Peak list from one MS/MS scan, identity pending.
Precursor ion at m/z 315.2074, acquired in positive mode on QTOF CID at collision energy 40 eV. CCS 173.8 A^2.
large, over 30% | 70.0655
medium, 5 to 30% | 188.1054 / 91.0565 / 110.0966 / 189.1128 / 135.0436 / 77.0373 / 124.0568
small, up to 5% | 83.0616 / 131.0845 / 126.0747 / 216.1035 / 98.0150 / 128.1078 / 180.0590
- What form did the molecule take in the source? [M+H-CH3OH]+
- Neutral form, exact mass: 346.2256
- Give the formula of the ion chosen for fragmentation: C19H27N2O2+
- Product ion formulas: 189.1128 C12H15NO+, 188.1054 C12H14NO+, 110.0966 C7H12N+, 77.0373 C6H5+, 70.0655 C4H8N+
- From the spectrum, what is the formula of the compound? C20H30N2O3
- Annotated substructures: amide; methoxy; benzene ring; pyrrolidine
- Structure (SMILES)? COC(CNC(=O)C1CCCN1C(=O)Cc1ccccc1)C(C)(C)C
